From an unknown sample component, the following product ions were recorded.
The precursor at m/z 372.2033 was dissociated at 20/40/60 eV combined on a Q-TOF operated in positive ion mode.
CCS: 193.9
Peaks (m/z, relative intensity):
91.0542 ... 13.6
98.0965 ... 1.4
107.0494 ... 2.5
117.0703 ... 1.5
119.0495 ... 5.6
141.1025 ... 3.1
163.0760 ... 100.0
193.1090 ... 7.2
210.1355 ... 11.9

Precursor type [M+H]+; M(neutral) = 372.2033 - 1.0073 = 371.1960 Da.
formula_candidates=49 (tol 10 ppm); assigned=C19H25N5O3; error=+0.8 ppm; rdbe=10
Identify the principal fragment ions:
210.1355 C9H16N5O+, loss of C10H10O2
193.1090 C9H13N4O+, loss of C10H13NO2
163.0760 C10H11O2+, loss of C9H15N5O
141.1025 C7H13N2O+, loss of C12H13N3O2
119.0495 C8H7O+, loss of C11H19N5O2
91.0542 C7H7+, loss of C12H19N5O3; benzyl/tropylium
Assign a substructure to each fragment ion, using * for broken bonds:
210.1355 *NC(=O)N1CCCC(Cn2ccnn2)C1
193.1090 *C(=O)N1CCCC(Cn2ccnn2)C1
163.0760 *C(C)c1ccc2c(c1)OCCO2
141.1025 *CC1CCCN(C(=O)N*)C1
The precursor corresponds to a C19H25N5O3 species with structure CC(NC(=O)N1CCCC(Cn2ccnn2)C1)c1ccc2c(c1)OCCO2.
